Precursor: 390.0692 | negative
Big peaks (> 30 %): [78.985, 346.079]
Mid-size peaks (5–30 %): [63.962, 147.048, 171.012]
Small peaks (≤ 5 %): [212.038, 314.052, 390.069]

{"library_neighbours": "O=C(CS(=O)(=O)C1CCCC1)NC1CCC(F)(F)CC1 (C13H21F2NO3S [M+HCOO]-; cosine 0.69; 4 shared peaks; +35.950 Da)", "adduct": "[M-H]-", "formula": "C15H21NO7S2", "fragments": "346.079 C14H20NO5S2-, 171.012 C7H7O3S-, 78.985 CH3O2S-", "smiles": "COc1ccc(S(=O)(=O)N2CCCC(S(C)(=O)=O)CC2)cc1C(=O)O", "instrument": "Orbitrap ID-X", "collision_energy": "NCE 20%"}
